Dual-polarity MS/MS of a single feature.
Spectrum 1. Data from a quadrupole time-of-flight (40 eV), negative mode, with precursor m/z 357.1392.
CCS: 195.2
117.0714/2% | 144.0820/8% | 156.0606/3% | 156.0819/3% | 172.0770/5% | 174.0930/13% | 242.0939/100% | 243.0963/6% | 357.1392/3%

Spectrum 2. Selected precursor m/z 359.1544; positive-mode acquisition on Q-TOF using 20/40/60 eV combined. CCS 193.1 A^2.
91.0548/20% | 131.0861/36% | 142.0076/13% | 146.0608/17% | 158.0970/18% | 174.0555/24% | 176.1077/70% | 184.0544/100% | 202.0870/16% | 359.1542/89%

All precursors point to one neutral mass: 358.1465 from 357.1392 as [M-H]-; 358.1471 from 359.1544 as [M+H]+.
Question: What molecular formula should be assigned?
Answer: C18H22N4O2S
Question: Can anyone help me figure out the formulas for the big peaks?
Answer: from the [M-H]- precursor, 174.0930 C11H12NO-, 172.0770 C11H10NO-, 156.0819 C11H10N-, 156.0606 C6H10N3S-, 144.0820 C10H10N-
Question: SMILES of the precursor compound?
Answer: CC(C)Cc1nnc(NC(=O)N2CCC3(C2)OCc2ccccc23)s1
